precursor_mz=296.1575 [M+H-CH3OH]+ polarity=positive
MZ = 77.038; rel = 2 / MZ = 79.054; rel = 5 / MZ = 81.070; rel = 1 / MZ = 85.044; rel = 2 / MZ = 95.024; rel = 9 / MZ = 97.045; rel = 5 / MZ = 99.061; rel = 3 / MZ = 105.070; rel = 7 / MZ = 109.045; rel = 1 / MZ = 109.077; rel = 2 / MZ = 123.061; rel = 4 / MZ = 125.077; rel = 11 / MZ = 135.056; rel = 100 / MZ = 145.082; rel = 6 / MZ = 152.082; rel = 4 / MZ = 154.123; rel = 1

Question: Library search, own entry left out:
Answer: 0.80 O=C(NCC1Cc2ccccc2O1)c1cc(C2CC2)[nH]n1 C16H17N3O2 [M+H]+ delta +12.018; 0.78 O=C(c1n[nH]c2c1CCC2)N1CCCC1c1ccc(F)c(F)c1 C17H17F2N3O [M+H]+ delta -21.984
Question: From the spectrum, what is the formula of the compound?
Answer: C16H23F2N3O2
Question: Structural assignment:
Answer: COC1(CNC(=O)c2cnn(C3CC3)c2)CCC(C(F)F)CC1
Question: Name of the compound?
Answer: 1-cyclopropyl-N-{[4-(difluoromethyl)-1-methoxycyclohexyl]methyl}-1H-pyrazole-4-carboxamide
Question: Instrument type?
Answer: Bruker timsTOF Pro 2
Question: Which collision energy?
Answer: 40 eV
Question: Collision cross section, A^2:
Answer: 171.7
